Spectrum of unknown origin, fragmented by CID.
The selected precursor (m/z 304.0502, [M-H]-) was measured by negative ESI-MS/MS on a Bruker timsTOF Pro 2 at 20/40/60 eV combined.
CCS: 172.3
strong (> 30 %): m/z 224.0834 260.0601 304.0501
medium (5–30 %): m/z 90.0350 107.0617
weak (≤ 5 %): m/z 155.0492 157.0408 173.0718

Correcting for [M-H]-, the parent compound comes out at 304.0502 + 1.0073 = 305.0575 Da.
My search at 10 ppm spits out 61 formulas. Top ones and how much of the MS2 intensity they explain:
C6H14Cl2FN7O2 +1.5 ppm, 89%
C14H12ClN3O3 +2.5 ppm, 98%
C13H12N3O4P +3.1 ppm, 98%
Both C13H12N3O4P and C14H12ClN3O3 rationalize the MS/MS pattern to the same extent, and the correct formula is C14H12ClN3O3 (+2.5 ppm, RDBE 10).
Consistent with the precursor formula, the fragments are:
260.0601 C13H11ClN3O-, loss of carbon dioxide (CO2)
224.0834 C13H10N3O-, loss of CHClO2
107.0617 C6H7N2-, loss of C8H4ClNO3
90.0350 C6H4N-, loss of C8H7ClN2O3
The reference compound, [nH]1nc(C(=O)Nc2cc(Cl)cc(C(=O)O)c2)cc1C1CC1, has the formula C14H12ClN3O3.
Heads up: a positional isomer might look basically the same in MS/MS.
